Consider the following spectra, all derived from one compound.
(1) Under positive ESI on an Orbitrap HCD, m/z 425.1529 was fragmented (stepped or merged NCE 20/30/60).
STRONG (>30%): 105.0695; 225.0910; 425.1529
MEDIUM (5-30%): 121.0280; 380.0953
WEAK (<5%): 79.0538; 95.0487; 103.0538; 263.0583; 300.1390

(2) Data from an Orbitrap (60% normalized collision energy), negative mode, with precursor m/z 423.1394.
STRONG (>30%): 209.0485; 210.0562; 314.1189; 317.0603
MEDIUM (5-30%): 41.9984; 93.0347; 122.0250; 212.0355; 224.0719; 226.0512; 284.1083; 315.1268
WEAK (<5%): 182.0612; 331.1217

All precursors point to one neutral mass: 424.1456 from 425.1529 as [M+H]+, 424.1467 from 423.1394 as [M-H]-.
Q: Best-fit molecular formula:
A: C23H24N2O4S
Q: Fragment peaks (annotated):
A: from the [M-H]- precursor, 317.0603 C15H13N2O4S-, 314.1189 C21H16NO2-, 224.0719 C14H10NO2-, 210.0562 C13H8NO2-, 209.0485 C13H7NO2-
Q: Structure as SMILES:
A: CN(C)S(=O)(=O)c1ccc(NC(=O)c2ccc(OCCc3ccccc3)cc2)cc1
